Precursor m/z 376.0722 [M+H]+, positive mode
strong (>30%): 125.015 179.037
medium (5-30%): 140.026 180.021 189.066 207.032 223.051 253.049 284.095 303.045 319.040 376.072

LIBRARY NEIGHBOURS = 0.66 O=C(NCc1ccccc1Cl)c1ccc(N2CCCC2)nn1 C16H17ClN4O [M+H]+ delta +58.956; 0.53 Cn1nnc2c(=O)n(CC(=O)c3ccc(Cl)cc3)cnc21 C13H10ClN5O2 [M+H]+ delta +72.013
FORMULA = C17H15Cl2N5O
FRAGMENTS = 140.026 C7H7ClN+; 125.015 C7H6Cl+
GROUPS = amide; benzene ring; aryl chloride
SMILES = Cc1ccc(NC(=O)c2nnn(Cc3ccccc3Cl)c2N)c(Cl)c1
INSTRUMENT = Orbitrap ID-X
COLLISION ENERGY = NCE 20%
